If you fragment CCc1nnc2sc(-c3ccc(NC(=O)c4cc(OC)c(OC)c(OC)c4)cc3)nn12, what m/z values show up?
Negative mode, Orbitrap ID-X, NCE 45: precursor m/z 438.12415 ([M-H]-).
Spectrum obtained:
strong (>30%): 408.07672 [C19H14N5O4S-] 311.10300 296.07956 281.05597 127.02032
medium (5-30%): 423.10025 [C20H17N5O4S-] 422.09271 [C20H16N5O4S-] 295.07156 267.07712 137.02377
weak (<5%): 438.12408 [C21H20N5O4S-] 135.03209
